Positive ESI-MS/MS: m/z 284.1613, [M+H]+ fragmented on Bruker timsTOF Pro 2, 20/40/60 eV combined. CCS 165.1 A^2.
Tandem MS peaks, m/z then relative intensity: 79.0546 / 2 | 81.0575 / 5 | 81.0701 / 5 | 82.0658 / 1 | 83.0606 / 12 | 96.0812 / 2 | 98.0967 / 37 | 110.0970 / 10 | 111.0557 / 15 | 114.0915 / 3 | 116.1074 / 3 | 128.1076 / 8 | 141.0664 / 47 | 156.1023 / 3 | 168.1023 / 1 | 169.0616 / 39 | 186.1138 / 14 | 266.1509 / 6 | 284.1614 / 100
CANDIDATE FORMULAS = C14H17N7 (-1.8 ppm), C13H21N3O4 (+2.9 ppm), C12H26ClNO4 (-3.6 ppm), C11H23F2N3OS (+3.7 ppm), C13H21F4NO (-6.7 ppm); 18 CHNOPSFCl formulas within 10 ppm
FORMULA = C13H21N3O4
PRECURSOR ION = C13H22N3O4+
FRAGMENTS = 186.1138 C9H16NO3+; 169.0616 C7H9N2O3+; 141.0664 C6H9N2O2+; 128.1076 C7H14NO+; 111.0557 C5H7N2O+; 110.0970 C7H12N+; 98.0967 C6H12N+; 83.0606 C4H7N2+
SMILES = CCc1noc(COCC(=O)N2CC(O)CCC2C)n1
